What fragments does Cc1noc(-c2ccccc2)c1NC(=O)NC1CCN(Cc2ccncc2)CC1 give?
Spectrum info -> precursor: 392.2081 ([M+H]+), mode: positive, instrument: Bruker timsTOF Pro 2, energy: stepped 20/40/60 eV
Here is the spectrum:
# >30%
175.124 [C11H15N2+] 392.209 [C22H26N5O2+]
# 5-30%
92.051 [C6H6N+] 130.066 [C9H8N+] 147.098 192.150 [C11H18N3+] 201.067 [C11H9N2O2+] 218.130 [C12H16N3O+]
CCS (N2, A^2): 195.2
